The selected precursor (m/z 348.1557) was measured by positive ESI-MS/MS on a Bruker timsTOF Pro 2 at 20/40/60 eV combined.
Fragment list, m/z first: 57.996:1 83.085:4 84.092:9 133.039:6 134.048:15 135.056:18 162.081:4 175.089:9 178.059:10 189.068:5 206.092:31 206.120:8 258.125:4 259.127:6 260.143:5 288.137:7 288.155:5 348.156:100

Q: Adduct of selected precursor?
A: [M+H]+
Q: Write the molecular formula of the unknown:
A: C17H21N3O5
Q: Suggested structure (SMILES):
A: CCn1c(=O)[nH]c2ccc(C(=O)NC3(CC(=O)O)CCOCC3)cc21
Q: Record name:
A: 2-[4-(3-ethyl-2-oxo-2,3-dihydro-1H-1,3-benzodiazole-5-amido)oxan-4-yl]acetic acid
